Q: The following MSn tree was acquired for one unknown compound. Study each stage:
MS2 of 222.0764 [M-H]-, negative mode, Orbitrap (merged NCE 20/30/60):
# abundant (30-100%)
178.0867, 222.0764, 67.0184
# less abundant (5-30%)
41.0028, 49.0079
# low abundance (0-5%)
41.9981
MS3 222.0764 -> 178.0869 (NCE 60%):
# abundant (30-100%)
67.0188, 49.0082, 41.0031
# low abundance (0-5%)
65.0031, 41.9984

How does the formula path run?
C11H12NO4- -(CO2)-> C10H12NO2-
- Assigned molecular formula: C11H13NO4
- What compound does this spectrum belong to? 1-(furan-2-carbonyl)piperidine-3-carboxylic Acid
- SMILES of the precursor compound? O=C(O)C1CCCN(C(=O)c2ccco2)C1
